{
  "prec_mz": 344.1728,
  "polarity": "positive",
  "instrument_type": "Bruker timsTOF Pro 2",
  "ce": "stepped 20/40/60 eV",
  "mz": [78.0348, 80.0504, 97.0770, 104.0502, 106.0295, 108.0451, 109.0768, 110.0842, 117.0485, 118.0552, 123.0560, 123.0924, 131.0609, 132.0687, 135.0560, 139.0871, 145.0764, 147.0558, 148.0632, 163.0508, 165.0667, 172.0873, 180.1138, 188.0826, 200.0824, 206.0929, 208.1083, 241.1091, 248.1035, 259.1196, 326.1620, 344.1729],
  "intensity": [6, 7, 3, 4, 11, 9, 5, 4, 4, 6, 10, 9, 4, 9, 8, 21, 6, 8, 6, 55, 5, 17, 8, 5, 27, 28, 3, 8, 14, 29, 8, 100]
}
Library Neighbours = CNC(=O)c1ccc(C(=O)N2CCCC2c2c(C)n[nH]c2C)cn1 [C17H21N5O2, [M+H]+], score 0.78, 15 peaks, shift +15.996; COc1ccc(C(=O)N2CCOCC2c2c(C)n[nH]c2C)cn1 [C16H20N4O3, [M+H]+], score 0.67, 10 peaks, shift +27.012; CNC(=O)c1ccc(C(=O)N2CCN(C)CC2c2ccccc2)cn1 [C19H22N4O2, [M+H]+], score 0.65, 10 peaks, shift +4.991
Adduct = [M+H]+
Formula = C17H21N5O3
Fragments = 259.1196 C13H15N4O2+, 206.0929 C10H12N3O2+, 163.0508 C8H7N2O2+
Smiles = CNC(=O)c1ccc(C(=O)N2CCOCC2c2c(C)n[nH]c2C)cn1
Name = 5-[3-(3,5-dimethyl-1H-pyrazol-4-yl)morpholine-4-carbonyl]-N-methylpyridine-2-carboxamide
